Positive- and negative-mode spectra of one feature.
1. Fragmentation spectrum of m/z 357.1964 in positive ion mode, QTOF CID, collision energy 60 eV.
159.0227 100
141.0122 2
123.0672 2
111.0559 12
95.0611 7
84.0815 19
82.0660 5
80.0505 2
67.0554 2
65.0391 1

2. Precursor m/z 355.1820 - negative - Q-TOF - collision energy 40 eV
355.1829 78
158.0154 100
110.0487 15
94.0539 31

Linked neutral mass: 356.1891 from 357.1964 as [M+H]+; 356.1893 from 355.1820 as [M-H]-
Formula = C16H28N4O3S
Fragments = from the [M+H]+ precursor, 95.0611 C5H7N2+; 84.0815 C5H10N+; 82.0660 C5H8N+
Smiles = COC1CCCC1NC1CCN(S(=O)(=O)c2c(C)n[nH]c2C)CC1
Name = 1-[(3,5-dimethyl-1H-pyrazol-4-yl)sulfonyl]-N-[(1R,2R)-2-methoxycyclopentyl]piperidin-4-amine
